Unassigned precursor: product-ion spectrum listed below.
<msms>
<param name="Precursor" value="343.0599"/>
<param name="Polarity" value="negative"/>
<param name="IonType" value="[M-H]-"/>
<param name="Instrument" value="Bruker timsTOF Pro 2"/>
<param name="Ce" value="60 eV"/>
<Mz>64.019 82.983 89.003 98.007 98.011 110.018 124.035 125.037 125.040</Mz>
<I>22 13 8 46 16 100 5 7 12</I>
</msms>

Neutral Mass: 344.0665
Precursor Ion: C14H16FN2O3S2-
Fragments: 124.035 C7H8S-, 110.018 C6H3FO-, 98.007 C4H4NS-, 89.003 C6HO-
Formula: C14H17FN2O3S2
Groups: methoxy; sulfonamide; benzene ring; thiazole; aryl fluoride
Smiles: COc1cc(S(=O)(=O)NC(C)(C)c2ncc(C)s2)ccc1F
